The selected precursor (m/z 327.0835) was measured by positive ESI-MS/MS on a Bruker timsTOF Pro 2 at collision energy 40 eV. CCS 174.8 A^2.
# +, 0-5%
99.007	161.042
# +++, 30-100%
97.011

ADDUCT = [M+H]+
NEUTRAL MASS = 326.0759
FORMULA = C14H18N2O3S2
PRECURSOR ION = C14H19N2O3S2+
SMILES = COc1cc(NCc2cccs2)ccc1S(=O)(=O)N(C)C
